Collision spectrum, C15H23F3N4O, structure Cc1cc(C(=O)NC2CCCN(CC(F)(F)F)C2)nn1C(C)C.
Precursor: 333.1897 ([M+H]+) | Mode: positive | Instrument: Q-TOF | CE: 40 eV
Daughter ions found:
mz <- c(109.040, 110.022, 112.038, 138.054, 151.087, 166.085)
intensity <- c(39, 6, 5, 10, 31, 100)
ann <- c("C5H5N2O+", "C3H3F3N+", "C3H5F3N+", "C5H7F3N+", "C8H11N2O+", "C7H11F3N+")
Collision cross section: 178.9
